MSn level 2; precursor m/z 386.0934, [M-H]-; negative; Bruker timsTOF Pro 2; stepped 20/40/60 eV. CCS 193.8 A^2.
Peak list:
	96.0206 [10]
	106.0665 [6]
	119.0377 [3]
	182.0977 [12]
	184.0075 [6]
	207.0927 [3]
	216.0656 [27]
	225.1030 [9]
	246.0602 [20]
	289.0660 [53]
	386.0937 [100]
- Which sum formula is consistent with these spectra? C17H17N5O4S
- Name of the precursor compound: 4-[(4-methylphenyl)sulfamoyl]-N-[(5-oxo-4,5-dihydro-1H-1,2,4-triazol-3-yl)methyl]benzamide
- Report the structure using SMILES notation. O=C(NCc1n[nH]c(=O)[nH]1)c1ccc(S(=O)(=O)Nc2ccc(C)cc2)cc1
